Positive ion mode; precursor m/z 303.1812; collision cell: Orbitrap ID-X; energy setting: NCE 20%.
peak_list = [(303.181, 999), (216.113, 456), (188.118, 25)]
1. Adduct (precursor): [M+H]+
2. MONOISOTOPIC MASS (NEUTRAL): 302.1743
3. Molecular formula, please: C16H22N4O2
4. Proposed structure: O=C(N1CCOCC1)N1CCC2CN(c3ccccn3)CC21
